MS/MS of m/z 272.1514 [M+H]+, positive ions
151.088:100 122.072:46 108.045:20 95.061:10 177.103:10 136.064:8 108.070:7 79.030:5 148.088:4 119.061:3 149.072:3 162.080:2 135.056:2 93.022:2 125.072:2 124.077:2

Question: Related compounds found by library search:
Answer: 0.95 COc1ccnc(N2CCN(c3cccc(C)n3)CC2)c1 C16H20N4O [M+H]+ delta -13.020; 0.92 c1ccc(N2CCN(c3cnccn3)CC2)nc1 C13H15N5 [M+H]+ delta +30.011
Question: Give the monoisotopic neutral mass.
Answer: 271.1433
Question: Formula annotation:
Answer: C14H17N5O
Question: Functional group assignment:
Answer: methoxy; pyridine; piperazine
Question: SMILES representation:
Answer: COc1ccnc(N2CCN(c3cnccn3)CC2)c1
Question: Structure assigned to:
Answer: 2-[4-(4-methoxypyridin-2-yl)piperazin-1-yl]pyrazine
Question: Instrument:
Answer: Bruker timsTOF Pro 2
Question: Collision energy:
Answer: 40 eV
Question: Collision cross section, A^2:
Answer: 165.2
